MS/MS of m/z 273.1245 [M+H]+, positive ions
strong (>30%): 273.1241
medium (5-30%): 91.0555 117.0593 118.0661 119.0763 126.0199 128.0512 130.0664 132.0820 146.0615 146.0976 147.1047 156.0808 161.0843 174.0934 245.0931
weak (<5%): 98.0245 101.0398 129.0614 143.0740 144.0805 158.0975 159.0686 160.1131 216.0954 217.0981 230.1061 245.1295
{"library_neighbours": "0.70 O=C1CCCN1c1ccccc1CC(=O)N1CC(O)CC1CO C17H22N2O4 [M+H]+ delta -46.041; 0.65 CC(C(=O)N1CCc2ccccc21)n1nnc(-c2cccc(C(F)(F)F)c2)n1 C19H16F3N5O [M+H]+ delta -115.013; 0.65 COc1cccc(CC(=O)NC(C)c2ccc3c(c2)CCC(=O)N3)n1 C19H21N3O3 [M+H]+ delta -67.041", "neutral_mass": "272.1161", "candidate_formulas": "C9H22Cl2N4O (+0.6 ppm), C15H16N2O3 (+4.2 ppm), C10H22F2N2S2 (-7.4 ppm), C9H17N6O2P (+7.9 ppm); 27 CHNOPSFCl formulas within 10 ppm", "formula": "C15H16N2O3", "fragments": "147.1047 C10H13N+, 146.0976 C10H12N+, 132.0820 C9H10N+, 128.0512 C9H6N+, 118.0661 C8H8N+", "smiles": "o1nc(OC)cc1C(=O)N1CCc2cccc(CC)c21", "instrument": "Bruker timsTOF Pro 2", "collision_energy": "stepped 20/40/60 eV"}
